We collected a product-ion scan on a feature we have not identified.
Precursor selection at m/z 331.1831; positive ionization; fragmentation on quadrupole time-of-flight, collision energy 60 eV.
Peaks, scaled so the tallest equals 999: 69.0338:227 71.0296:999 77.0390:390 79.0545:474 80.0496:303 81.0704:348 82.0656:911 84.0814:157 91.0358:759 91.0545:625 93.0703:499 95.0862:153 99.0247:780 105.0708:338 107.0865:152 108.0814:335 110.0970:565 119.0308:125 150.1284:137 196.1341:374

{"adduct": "[M+H]+", "formula": "C16H24F2N2O3", "smiles": "NC(=O)C1CCOC1CC1CCN(C(=O)C2CC(F)(F)C2)CC1"}
